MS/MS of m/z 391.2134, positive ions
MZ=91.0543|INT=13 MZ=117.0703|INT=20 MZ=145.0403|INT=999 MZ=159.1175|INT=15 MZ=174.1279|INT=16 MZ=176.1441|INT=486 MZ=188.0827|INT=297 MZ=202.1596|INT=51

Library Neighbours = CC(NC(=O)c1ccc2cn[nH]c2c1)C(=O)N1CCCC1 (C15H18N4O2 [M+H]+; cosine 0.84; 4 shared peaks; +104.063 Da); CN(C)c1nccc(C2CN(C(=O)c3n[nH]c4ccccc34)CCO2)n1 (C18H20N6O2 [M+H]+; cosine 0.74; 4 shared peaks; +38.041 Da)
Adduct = [M+H]+
Formula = C23H26N4O2
Smiles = CC(NC(=O)c1[nH]nc2ccccc12)C(=O)N1CC(c2ccccc2)C(C)(C)C1
Instrument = Bruker timsTOF Pro 2
Collision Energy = 40 eV
Ccs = 203.1
